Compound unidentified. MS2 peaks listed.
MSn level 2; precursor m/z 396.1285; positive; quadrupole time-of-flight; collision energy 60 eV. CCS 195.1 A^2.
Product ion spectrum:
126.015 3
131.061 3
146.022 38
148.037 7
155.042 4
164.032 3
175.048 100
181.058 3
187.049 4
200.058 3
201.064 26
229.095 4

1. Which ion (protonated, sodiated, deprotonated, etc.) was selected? [M+H]+
2. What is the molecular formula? C17H16F3N5O3
3. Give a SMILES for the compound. O=C(O)c1cnc(C(=O)NC2CCN(c3ccc(C(F)(F)F)cn3)CC2)cn1
